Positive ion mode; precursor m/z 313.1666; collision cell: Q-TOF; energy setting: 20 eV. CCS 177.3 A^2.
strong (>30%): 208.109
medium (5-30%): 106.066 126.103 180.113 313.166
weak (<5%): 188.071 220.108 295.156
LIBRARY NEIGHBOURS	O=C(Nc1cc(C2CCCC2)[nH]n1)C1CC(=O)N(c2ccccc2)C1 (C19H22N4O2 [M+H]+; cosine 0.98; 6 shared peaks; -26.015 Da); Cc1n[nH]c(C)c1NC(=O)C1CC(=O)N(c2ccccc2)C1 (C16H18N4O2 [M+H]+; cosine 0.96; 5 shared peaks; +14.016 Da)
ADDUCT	[M+H]+
CANDIDATE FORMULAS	C14H29FO2S2 (+0.1 ppm), C17H20N4O2 (+2.2 ppm), C13H26ClFN2O3 (-7.3 ppm), C10H25N4O5P (+9.8 ppm); 31 CHNOPSFCl formulas within 10 ppm
FORMULA	C17H20N4O2
FRAGMENTS	220.108 C11H14N3O2+; 208.109 C10H14N3O2+; 188.071 C11H10NO2+; 180.113 C9H14N3O+; 126.103 C6H12N3+; 106.066 C7H8N+
SMILES	CCc1[nH]nc(NC(=O)C2CC(=O)N(c3ccccc3)C2)c1C
NAME	N-(5-ethyl-4-methyl-1H-pyrazol-3-yl)-5-oxo-1-phenylpyrrolidine-3-carboxamide
